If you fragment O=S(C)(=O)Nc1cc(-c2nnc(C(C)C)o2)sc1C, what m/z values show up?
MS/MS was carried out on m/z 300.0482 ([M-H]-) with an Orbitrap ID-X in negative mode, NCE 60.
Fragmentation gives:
> 30 % | 150.0123 [C6H4N3S-]
5–30 % | 63.9618 [O2S-], 78.9853 [CH3O2S-], 107.9907 [C5H2NS-], 111.0557 [C5H7N2O-], 123.0015
≤ 5 % | 57.9751, 65.0140 [C3HN2-], 83.9908, 92.0248, 116.0248
